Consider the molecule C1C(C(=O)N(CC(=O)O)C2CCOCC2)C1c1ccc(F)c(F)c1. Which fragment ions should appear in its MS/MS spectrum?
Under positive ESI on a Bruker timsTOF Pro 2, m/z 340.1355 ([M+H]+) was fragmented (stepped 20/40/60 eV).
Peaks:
STRONG (over 30%): 133.046, 153.052, 160.097, 163.036, 181.046
MEDIUM (5 to 30%): 127.036, 143.030, 151.036
WEAK (up to 5%): 114.092, 256.078, 340.137
